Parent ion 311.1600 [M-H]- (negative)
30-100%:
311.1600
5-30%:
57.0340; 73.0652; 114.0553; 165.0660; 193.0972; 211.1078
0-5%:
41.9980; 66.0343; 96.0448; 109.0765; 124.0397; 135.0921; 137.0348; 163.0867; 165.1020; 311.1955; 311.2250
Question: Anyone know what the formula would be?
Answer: C15H24N2O5
Question: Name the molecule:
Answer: Boc-Pro-Pro-OH
Question: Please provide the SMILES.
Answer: CC(C)(C)OC(=O)N1CCCC1C(=O)N1CCCC1C(=O)O
Question: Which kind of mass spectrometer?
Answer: Orbitrap ID-X
Question: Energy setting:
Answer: NCE 20/45/60 merged
